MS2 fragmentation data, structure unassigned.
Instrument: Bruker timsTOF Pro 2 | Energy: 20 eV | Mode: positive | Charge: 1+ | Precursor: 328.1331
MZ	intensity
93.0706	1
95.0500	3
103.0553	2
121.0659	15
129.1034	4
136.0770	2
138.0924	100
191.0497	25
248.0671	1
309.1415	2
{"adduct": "[M+H]+", "formula": "C14H21N3O4S", "name": "2-(furan-2-yl)-N-(2-oxoazepan-3-yl)pyrrolidine-1-sulfonamide", "smiles": "O=C1NCCCCC1NS(=O)(=O)N1CCCC1c1ccco1"}
